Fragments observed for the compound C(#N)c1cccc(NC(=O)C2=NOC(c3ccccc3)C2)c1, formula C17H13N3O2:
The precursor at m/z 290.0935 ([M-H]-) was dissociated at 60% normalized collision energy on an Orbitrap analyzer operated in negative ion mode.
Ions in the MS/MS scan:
tall, over 30%: 40.019 [C2H2N-]
medium, 5 to 30%: 41.998 [CNO-]	65.998 [C3NO-]	143.025 [C8H3N2O-]
short, up to 5%: 117.045 [C7H5N2-]
